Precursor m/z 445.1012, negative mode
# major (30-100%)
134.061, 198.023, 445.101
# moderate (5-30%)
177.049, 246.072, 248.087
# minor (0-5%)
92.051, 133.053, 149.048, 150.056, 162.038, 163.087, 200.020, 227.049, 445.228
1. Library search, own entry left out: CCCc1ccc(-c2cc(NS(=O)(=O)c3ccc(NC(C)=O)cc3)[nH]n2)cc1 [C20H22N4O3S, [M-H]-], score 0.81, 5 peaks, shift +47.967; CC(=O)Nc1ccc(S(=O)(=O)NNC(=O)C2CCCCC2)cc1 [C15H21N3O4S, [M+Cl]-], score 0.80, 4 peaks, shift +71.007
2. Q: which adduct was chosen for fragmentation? [M-H]-
3. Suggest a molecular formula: C20H22N4O4S2
4. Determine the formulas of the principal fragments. 248.087 C12H14N3OS-; 246.072 C12H12N3OS-; 198.023 C8H8NO3S-; 177.049 C9H9N2S-; 134.061 C8H8NO-
5. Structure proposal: CC(=O)Nc1ccc(S(=O)(=O)N(C)CC(=O)Nc2nc3c(C)cc(C)cc3s2)cc1
6. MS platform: Bruker timsTOF Pro 2
7. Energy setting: 20/40/60 eV combined
8. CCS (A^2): 192.8
